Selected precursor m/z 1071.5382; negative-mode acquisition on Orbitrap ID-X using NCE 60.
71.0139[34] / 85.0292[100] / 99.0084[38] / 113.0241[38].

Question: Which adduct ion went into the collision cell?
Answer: [M-H]-
Question: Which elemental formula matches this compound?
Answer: C53H84O22
Question: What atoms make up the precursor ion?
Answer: C53H83O22-
Question: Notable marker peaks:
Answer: 113.0241 = hexuronic-acid or hexose ring fragment
Question: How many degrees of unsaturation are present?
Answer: 12
Question: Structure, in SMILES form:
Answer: CC1OC(OC2C(O)COC(OC3C(OC4CCC5(C)C(CCC6(C)C5CC=C5C7CC(C)(C)CCC7(C(=O)OC7OC(CO)C(O)C(O)C7O)CCC56C)C4(C)C)OC(C(=O)O)C(O)C3O)C2O)C(O)C(O)C1O
